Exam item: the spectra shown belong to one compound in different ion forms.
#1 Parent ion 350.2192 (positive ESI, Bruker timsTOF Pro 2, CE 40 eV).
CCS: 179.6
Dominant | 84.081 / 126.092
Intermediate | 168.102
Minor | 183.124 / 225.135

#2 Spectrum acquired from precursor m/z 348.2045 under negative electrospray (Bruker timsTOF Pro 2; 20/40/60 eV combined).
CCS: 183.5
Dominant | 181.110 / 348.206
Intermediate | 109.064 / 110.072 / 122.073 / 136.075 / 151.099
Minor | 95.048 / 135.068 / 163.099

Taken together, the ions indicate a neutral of 349.2119 from 350.2192 as [M+H]+; 349.2118 from 348.2045 as [M-H]-.
formula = C17H27N5O3
fragments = from the [M+H]+ precursor, 183.124 C8H15N4O+, 168.102 C9H14NO2+, 126.092 C7H12NO+, 84.081 C5H10N+
smiles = C(C)c1n[nH]c(C2CN(C(=O)CC3CCCCN3C(C)=O)CCO2)n1
